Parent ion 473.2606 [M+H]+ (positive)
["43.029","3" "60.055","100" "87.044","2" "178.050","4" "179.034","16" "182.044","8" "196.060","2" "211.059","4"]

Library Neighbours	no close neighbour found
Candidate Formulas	C21H36N4O8 (0.0 ppm), C22H46ClO4PS (-2.1 ppm), C29H38ClFO2 (-2.4 ppm); 74 CHNOPSFCl formulas within 5 ppm
Formula	C21H36N4O8
Precursor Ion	C21H37N4O8+
Class	Fatty Acyls / Fatty acid esters
Smiles	C(OC(=O)CCCCCCC)C(O)C(OC)C1OC(C(=O)O)=CC(N=C(N)N)C1NC(C)=O
Name	Laninamivir octanoate
Instrument	Orbitrap ID-X
Collision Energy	30% (normalized)
